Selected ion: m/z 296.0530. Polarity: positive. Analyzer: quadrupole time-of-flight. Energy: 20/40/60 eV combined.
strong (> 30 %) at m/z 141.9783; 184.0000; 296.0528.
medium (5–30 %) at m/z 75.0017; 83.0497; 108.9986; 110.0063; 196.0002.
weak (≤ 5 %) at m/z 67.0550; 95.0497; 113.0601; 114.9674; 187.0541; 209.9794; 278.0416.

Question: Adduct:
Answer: [M+H]+
Question: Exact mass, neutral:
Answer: 295.0449
Question: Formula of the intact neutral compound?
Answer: C12H13N3O2S2
Question: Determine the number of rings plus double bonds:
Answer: 8
Question: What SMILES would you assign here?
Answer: CC1CC(C(=O)Nc2nc(-c3ccsc3)ns2)CO1
